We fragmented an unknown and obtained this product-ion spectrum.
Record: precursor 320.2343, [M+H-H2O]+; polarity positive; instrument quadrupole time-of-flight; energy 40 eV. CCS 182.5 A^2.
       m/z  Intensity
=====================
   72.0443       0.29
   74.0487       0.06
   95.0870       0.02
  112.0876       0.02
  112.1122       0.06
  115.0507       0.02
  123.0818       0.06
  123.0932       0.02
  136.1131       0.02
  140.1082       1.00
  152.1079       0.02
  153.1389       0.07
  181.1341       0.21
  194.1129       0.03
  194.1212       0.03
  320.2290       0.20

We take [M+H-H2O]+, so the intact neutral weighs 320.2343 + 17.0033 = 337.2376 Da.
The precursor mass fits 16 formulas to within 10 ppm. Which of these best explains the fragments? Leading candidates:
C15H32FN3O4 -0.3 ppm, 85%
C18H31N3O3 +3.1 ppm, 97%
C12H32N7O2P +6.2 ppm, 98%
C11H28FN9O2 +7.7 ppm, 97%
Fragment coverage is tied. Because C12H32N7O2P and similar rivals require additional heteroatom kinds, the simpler C18H31N3O3 is chosen (+3.1 ppm; RDBE 5).
Given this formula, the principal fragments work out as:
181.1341 C10H17N2O+, loss of C8H13NO
153.1389 C9H17N2+, loss of C9H13NO2
140.1082 C8H14NO+, loss of C10H16N2O
123.0818 C8H11O+, loss of C10H19N3O
112.1122 C7H14N+, loss of C11H16N2O2
72.0443 C3H6NO+, loss of C15H24N2O
The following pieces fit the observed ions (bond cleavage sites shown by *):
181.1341 *CCNC(=O)C1(N*)CCC(C)CC1
140.1082 *CCC(=O)NC1CCCC1
123.0818 *C(=O)C1(*)CCC(C)CC1
112.1122 *NC1(*)CCC(C)CC1
These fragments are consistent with N-cyclopentyl-3-[(1-acetamido-4-methylcyclohexyl)formamido]propanamide, C18H31N3O3 (CC(=O)NC1(C(=O)NCCC(=O)NC2CCCC2)CCC(C)CC1).
